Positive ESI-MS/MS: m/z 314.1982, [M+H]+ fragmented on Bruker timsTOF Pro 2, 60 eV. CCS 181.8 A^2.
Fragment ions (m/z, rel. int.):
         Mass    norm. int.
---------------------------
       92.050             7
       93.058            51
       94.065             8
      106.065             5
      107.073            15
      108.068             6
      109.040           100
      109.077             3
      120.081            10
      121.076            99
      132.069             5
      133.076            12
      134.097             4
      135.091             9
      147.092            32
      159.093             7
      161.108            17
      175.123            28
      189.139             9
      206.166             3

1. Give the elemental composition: C17H23N5O
2. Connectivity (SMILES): Cc1cc(N2CCC(CNC(=O)c3cnn(C)c3)CC2)ccn1
3. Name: 1-methyl-N-{[1-(2-methylpyridin-4-yl)piperidin-4-yl]methyl}-1H-pyrazole-4-carboxamide
